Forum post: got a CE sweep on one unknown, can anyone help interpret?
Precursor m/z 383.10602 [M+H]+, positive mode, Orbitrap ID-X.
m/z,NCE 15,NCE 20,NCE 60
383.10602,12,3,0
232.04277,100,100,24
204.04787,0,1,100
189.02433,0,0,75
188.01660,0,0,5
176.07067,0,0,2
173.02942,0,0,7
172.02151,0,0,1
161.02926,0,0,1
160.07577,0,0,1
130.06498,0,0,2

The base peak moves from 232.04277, C12H10NO2S+, at the lowest energy to 204.04787, C11H10NOS+, at the highest.
Question: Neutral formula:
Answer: C20H18N2O4S
Question: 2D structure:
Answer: COc1cccc2c(SCC(=O)Nc3ccc4c(c3)OCCO4)nccc12
